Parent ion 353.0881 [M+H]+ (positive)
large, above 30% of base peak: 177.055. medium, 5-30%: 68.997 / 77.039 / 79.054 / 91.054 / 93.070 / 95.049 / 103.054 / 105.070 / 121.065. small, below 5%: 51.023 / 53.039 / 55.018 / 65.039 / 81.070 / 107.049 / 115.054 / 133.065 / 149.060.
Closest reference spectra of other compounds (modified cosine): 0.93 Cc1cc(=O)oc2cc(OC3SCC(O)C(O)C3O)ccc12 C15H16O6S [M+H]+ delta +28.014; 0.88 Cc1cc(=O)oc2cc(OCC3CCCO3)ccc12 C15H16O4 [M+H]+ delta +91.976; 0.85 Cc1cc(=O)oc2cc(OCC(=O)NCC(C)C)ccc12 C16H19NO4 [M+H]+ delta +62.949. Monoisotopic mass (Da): 352.0794. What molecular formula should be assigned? C16H16O9. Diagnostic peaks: 77.039 = phenyl. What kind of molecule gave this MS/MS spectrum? Coumarins and derivatives / Coumarin glycosides. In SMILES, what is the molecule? Cc1cc(=O)oc2cc(OC3OC(C(=O)O)C(O)C(O)C3O)ccc12. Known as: 4-Methylumbelliferylglucuronide. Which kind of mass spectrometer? Orbitrap ID-X, MSn scans merged into one pseudo-MS2. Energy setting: stepped or merged NCE 20/30/40/60.
